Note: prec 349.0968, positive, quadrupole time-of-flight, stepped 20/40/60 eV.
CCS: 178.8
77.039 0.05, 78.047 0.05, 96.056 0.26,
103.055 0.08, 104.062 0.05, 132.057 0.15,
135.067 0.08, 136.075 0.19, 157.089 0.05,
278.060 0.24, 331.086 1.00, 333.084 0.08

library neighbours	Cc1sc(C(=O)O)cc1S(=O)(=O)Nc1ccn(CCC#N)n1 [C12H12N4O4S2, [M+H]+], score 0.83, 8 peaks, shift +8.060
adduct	[M+H]+
formula	C15H16N4O4S
fragments	331.086 C15H15N4O3S+, 278.060 C12H12N3O3S+, 132.057 C4H10N3S+, 103.055 C8H7+, 96.056 C4H6N3+
smiles	CCc1ccc(S(=O)(=O)Nc2ccn(CCC#N)n2)cc1C(=O)O
name	5-{[1-(2-cyanoethyl)-1H-pyrazol-3-yl]sulfamoyl}-2-ethylbenzoic acid
